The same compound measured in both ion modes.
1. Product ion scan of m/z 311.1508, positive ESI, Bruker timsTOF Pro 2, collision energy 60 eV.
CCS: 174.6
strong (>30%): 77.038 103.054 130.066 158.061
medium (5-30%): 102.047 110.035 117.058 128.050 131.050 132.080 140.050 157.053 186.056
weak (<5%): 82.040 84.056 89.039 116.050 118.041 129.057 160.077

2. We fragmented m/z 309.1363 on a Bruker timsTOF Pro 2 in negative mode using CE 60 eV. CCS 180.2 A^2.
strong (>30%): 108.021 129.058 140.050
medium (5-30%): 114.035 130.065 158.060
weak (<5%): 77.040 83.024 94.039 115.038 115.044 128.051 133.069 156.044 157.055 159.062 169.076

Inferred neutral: 310.1435 from 311.1508 as [M+H]+, 310.1436 from 309.1363 as [M-H]-
- Formula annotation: C17H18N4O2
- Annotated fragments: from the [M-H]- precursor, 158.060 C10H8NO-; 140.050 C10H6N-; 130.065 C9H8N-; 129.058 C9H7N-; 108.021 C4H2N3O-
- Annotation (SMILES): CC(C)n1nccc1NC(=O)c1ccc(-c2ccco2)nc1C
- Compound: 6-(furan-2-yl)-2-methyl-N-[1-(propan-2-yl)-1H-pyrazol-5-yl]pyridine-3-carboxamide
